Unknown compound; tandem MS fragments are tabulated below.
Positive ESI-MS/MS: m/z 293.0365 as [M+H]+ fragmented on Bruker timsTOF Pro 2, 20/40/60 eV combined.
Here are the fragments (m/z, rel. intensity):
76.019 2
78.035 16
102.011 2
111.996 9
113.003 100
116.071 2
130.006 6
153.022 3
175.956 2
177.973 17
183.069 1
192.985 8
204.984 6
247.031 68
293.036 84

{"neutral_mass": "292.0285", "precursor_ion": "C10H14ClN2O4S+", "fragments": "247.031 C9H12ClN2O2S+; 177.973 C5H5ClNO2S+; 78.035 C5H4N+", "neutral_losses": "CH2O2 (formic acid (or H2O + CO)) to 247.031", "formula": "C10H13ClN2O4S", "rdbe": "5", "groups": "carboxylic acid, sulfonamide, pyridine, aryl chloride", "smiles": "CCCC(NS(=O)(=O)c1cncc(Cl)c1)C(=O)O", "name": "2-(5-chloropyridine-3-sulfonamido)pentanoic acid"}
